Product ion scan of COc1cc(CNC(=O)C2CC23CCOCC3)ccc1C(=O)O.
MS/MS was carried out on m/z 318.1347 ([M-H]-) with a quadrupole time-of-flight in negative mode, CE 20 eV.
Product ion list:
- large (30-100%): 274.145 [C16H20NO3-]
- medium (5-30%): 81.070 [C6H9-]	131.058	244.137 [C15H18NO2-]
- small (0-5%): 86.061 [C4H8NO-]	121.064	205.056	318.135 [C17H20NO5-]
Collision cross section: 184.0
